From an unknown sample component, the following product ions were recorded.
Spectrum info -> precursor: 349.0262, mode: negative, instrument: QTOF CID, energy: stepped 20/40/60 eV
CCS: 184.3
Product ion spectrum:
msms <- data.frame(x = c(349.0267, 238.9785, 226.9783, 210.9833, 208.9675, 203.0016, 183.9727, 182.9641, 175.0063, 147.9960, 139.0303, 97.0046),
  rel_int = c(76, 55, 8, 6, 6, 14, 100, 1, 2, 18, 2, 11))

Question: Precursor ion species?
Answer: [M-H]-
Question: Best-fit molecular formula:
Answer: C15H12Cl2N4O2
Question: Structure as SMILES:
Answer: O=C(NCc1nc(C2CC2)no1)c1[nH]c2ccc(Cl)cc2c1Cl
Question: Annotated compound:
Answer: 3,5-dichloro-N-[(3-cyclopropyl-1,2,4-oxadiazol-5-yl)methyl]-1H-indole-2-carboxamide
